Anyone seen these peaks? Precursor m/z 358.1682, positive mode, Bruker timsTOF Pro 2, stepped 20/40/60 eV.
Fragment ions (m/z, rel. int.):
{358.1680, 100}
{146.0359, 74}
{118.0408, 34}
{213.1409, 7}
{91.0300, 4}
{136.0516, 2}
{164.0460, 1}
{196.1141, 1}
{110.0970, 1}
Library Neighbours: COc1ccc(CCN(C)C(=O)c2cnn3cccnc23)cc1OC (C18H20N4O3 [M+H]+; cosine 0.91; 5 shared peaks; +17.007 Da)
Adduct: [M+H]+
Formula: C18H20FN5O2
Fragments: 213.1409 C11H18FN2O+
Smiles: O=C(c1cncc2nc[nH]c12)N1C2CCCC1CN(C(=O)C1(F)CC1)C2
